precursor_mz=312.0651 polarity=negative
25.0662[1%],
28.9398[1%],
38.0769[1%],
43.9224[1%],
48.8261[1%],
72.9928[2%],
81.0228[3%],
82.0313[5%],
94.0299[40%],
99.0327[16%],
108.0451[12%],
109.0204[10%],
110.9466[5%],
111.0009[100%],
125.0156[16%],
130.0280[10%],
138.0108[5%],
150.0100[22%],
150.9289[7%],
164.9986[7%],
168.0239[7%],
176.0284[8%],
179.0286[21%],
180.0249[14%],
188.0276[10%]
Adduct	[M-H]-
Formula	C14H16ClNO5
Smiles	O=C(O)CN(Cc1ccc(Cl)cc1)C(=O)C1COCCO1
Instrument	Bruker timsTOF Pro 2
Collision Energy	60 eV
Ccs	175.9
